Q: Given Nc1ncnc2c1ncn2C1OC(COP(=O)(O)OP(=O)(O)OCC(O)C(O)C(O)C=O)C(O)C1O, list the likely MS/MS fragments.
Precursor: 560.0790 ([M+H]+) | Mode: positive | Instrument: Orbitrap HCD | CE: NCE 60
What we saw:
pico 97.0282 intens. 0.092 = C5H5O2+
pico 136.0617 intens. 1.000 = C5H6N5+
